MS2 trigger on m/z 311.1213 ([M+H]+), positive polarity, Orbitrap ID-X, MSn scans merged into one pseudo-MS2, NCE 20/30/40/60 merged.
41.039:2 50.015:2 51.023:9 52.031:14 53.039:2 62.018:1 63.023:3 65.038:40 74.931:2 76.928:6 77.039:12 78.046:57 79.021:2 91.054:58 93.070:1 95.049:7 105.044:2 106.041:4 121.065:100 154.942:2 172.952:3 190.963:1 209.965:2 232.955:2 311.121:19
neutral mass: 310.1140
candidate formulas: C18H18N2OS (+0.1 ppm), C8H16F2N8OS (+1.4 ppm), C9H18F4N2O5 (-3.7 ppm); 18 CHNOPSFCl formulas within 5 ppm
formula: C18H18N2OS
groups: methoxy, nitrile, thioether, benzene ring, pyridine
smiles: COc1cccc(CSc2nc3c(cc2C#N)CCCC3)c1
